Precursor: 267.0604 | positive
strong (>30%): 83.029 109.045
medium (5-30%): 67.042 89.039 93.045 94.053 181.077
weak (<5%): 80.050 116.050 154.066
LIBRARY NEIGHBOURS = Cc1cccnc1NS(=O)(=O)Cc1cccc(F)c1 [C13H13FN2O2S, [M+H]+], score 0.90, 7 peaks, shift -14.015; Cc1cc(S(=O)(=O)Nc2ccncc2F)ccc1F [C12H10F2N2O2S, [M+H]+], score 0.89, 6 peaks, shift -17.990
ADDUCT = [M+H]+
FORMULA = C12H11FN2O2S
FRAGMENTS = 109.045 C7H6F+; 94.053 C5H6N2+; 89.039 C7H5+
RDBE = 8
GROUPS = sulfonamide; benzene ring; pyridine; aryl fluoride
SMILES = c1cc(CS(=O)(=O)Nc2cccnc2)ccc1F
INSTRUMENT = Bruker timsTOF Pro 2
COLLISION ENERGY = 60 eV
CCS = 154.3
